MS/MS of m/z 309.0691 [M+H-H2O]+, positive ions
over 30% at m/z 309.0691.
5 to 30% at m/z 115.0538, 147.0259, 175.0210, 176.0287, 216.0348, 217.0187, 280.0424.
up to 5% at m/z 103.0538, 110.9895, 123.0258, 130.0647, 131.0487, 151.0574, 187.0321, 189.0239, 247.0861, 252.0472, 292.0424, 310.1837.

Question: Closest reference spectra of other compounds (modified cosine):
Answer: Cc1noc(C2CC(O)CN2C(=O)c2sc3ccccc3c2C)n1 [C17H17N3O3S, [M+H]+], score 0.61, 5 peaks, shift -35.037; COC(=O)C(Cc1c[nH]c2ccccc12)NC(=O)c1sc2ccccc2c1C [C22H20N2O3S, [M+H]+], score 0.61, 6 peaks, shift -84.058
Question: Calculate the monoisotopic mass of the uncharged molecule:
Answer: 326.0725
Question: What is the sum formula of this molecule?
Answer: C17H14N2O3S
Question: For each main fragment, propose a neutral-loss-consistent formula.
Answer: 176.0287 C10H8OS+, 175.0210 C10H7OS+, 147.0259 C9H7S+, 123.0258 C7H7S+, 110.9895 C5H3OS+
Question: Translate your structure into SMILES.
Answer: OC(CNc1nc2ccccc2o1)c1ccc(-c2ccco2)s1
Question: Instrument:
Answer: Orbitrap ID-X
Question: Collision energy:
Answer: stepped or merged NCE 20/45/60
